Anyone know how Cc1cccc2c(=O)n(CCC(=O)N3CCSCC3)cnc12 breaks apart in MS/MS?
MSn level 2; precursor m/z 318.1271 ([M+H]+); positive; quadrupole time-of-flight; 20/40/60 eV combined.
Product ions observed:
M/Z:
158.0641 215.0822 130.0325 318.1276 161.0716 87.0263 70.0288 104.0531 102.0010 160.0604 102.0374 132.0294
height:
100 71 63 63 38 13 10 8 6 6 5 4
Ion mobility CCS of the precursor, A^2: 175.1
